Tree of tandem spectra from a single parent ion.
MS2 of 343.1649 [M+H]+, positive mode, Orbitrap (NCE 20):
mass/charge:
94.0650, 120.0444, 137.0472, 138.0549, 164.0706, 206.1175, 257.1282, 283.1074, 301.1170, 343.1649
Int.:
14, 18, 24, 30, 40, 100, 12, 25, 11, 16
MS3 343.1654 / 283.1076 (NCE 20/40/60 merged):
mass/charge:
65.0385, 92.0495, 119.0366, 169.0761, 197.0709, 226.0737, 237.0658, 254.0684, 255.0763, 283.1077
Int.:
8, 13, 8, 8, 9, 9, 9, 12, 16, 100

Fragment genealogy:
C19H23N2O4+, minus C3H8O gives C16H15N2O3+
Formula	C19H22N2O4
Smiles	CCOc1cc(C=NNc2ccccc2C(=O)O)ccc1OC(C)C
